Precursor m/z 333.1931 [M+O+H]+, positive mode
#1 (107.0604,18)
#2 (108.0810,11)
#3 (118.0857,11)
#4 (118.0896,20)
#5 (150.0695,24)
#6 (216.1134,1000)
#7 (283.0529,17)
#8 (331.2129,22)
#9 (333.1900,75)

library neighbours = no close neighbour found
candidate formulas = C14H25FN4O3 (-0.5 ppm), C15H29N2O3P (-2.1 ppm), C17H24N4O2 (+3.1 ppm), C12H24F4N4O (+7.2 ppm); 19 CHNOPSFCl formulas within 10 ppm
formula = C17H24N4O2
groups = amide, methoxy, tertiary amine, nitrile, pyrrolidine
smiles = COC1CCN(C2CCCC2NC(=O)c2ccc(C#N)n2C)C1
instrument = Bruker timsTOF Pro 2
collision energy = 20 eV
ccs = 182.7
